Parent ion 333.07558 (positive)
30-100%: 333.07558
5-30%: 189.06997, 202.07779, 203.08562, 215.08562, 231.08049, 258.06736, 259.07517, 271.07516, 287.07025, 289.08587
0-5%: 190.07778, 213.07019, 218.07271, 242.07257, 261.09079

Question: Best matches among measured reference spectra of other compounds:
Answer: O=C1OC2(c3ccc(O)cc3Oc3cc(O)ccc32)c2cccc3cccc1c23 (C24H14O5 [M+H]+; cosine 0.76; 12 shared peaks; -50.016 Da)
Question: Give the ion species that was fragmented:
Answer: [M+H]+
Question: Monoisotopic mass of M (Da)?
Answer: 332.0685
Question: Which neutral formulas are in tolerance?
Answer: C20H12O5 (-0.5 ppm), C12H14ClFN4O4 (-1.4 ppm), C9H17FN2O8S (-2.0 ppm), C15H21ClO2S2 (+3.5 ppm), C10H14Cl2N8O (+4.6 ppm); 51 CHNOPSFCl formulas within 5 ppm
Question: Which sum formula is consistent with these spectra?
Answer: C20H12O5
Question: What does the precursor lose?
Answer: CO2 (carbon dioxide) to 289.08587; CH2O2 (formic acid (or H2O + CO)) to 287.07025
Question: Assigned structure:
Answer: O=C1OC2(c3ccc(O)cc3Oc3cc(O)ccc32)c2ccccc21
Question: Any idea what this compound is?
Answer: fluorescein
Question: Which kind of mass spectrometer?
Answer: Orbitrap ID-X
Question: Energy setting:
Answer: stepped or merged NCE 20/60/75
